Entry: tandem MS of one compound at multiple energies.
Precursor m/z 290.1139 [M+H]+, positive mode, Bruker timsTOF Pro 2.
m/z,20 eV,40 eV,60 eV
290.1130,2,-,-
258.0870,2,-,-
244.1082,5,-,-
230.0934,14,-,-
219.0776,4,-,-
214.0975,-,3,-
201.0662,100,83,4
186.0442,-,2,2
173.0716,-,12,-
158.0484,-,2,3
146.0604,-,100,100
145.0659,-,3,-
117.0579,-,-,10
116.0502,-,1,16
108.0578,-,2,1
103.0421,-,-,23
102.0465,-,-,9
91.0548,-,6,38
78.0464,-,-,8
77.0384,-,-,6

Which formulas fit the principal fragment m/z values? 230.0934 C12H12N3O2+, 201.0662 C11H9N2O2+, 173.0716 C10H9N2O+, 91.0548 C7H7+. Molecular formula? C14H15N3O4. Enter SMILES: COC(=O)CNC(=O)c1cc(-c2ccc(OC)cc2)n[nH]1.
